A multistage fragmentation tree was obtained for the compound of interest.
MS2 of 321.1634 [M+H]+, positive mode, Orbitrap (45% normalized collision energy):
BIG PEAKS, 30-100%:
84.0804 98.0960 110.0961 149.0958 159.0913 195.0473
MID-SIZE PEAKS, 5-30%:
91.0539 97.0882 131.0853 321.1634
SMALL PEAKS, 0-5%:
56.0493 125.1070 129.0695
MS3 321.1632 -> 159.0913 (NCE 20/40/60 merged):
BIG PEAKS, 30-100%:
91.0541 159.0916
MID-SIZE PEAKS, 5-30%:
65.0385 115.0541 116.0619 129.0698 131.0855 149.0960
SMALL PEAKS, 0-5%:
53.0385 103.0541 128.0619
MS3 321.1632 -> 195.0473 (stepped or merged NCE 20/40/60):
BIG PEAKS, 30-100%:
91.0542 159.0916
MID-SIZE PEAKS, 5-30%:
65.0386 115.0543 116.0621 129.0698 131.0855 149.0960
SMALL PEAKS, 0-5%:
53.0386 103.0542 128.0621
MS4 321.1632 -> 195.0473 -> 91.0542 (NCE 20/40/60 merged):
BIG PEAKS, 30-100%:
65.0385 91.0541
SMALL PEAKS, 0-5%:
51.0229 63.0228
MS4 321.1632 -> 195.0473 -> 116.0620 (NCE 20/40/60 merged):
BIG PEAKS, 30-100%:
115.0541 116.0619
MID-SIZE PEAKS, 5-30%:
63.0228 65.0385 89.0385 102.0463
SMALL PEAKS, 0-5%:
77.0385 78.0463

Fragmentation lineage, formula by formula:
C17H25N2O2S+ -(C7H14N2)-> C10H11O2S+ -(C3H4O2S)-> C7H7+
C17H25N2O2S+ -(C7H14N2)-> C10H11O2S+ -(CH3O2S)-> C9H8+
Give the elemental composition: C17H24N2O2S
Structure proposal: O=S(=O)(c1ccc2c(c1)CCCC2)N1CC(N2CCCC2)C1
